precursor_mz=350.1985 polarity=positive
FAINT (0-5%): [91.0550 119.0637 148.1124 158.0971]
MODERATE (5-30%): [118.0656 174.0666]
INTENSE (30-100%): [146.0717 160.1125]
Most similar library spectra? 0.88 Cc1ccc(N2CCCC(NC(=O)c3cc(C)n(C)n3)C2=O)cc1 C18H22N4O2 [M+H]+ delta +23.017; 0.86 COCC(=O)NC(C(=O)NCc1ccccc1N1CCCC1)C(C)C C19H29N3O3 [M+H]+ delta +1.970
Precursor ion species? [M+H]+
Formula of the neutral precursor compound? C20H23N5O
Putative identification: 2-[(5-cyanopyridin-2-yl)(methyl)amino]-N-{[2-(pyrrolidin-1-yl)phenyl]methyl}acetamide
SMILES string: CN(CC(=O)NCc1ccccc1N1CCCC1)c1ccc(C#N)cn1
Instrument: Bruker timsTOF Pro 2
Which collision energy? 40 eV
Collision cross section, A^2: 180.2
